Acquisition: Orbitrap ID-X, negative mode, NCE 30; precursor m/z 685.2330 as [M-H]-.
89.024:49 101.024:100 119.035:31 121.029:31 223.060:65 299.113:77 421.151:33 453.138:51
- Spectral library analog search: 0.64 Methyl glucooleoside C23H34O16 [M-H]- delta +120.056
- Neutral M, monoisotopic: 686.2422
- Proposed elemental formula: C31H42O17
- Can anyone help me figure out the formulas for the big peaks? 299.113 C14H19O7-, 223.060 C11H11O5-, 101.024 C4H5O3-
- Class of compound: Lipids and lipid-like molecules / Saccharolipids
- Groups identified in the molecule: ester, phenol, alcohol, methoxy, glycoside, benzene ring
- Compound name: Nuezhenide
- Predicted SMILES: OC1C(COC(=O)CC2C(C(=O)OC)=COC(OC3OC(CO)C(O)C(O)C3O)C2=CC)OC(OCCc2ccc(O)cc2)C(O)C1O
